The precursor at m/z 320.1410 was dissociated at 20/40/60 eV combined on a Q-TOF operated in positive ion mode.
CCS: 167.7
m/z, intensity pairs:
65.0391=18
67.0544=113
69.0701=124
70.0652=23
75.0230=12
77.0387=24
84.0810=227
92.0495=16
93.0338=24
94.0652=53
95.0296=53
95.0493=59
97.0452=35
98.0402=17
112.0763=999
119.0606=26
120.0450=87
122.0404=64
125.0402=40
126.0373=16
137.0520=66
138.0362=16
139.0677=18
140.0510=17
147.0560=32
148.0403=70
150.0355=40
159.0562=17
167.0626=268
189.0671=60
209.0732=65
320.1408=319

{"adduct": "[M+H]+", "neutral_mass": "319.1332", "precursor_ion": "C16H19FN3O3+", "fragments": "167.0626 C8H8FN2O+; 112.0763 C6H10NO+; 84.0810 C5H10N+", "formula": "C16H18FN3O3", "rdbe": "9", "groups": "lactam; benzene ring; aryl fluoride", "smiles": "O=C1CCCCC(Cc2nc(COc3ccccc3F)no2)N1"}
